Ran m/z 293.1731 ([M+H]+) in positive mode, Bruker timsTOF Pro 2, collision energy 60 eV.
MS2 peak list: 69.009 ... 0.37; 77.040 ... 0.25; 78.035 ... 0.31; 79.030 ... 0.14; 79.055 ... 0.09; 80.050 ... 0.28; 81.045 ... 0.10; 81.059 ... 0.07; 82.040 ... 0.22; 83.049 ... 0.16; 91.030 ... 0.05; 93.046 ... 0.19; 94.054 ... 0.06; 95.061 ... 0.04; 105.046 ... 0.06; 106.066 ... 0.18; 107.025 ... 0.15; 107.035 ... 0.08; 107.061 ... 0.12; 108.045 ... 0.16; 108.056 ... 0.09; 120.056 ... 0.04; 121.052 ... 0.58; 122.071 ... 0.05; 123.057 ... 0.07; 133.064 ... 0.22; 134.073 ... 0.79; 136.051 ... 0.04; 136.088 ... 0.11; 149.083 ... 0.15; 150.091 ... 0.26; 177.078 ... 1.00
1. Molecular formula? C13H20N6O2
2. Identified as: N-[2-(methoxymethyl)-5H,6H,7H,8H-[1,2,4]triazolo[1,5-a]pyridin-8-yl]-3-(propan-2-yl)-1,2,4-oxadiazol-5-amine
3. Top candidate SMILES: COCc1nc2n(n1)CCCC2Nc1nc(C(C)C)no1
